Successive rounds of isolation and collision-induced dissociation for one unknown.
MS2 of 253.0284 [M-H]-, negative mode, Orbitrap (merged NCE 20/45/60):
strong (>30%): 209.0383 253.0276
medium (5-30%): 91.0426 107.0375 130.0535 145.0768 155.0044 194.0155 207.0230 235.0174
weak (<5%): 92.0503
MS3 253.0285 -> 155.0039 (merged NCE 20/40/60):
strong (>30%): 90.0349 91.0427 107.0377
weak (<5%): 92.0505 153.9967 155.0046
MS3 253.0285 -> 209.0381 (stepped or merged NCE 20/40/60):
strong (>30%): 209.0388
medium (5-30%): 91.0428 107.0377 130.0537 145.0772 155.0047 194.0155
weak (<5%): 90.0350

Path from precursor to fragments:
C10H9N2O4S- -(C4H4NO2)-> C6H5NO2S-
C10H9N2O4S- -(CO2)-> C9H9N2O2S-
{"formula": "C10H10N2O4S", "smiles": "O=C(O)CCC1=NS(=O)(=O)c2ccccc2N1"}
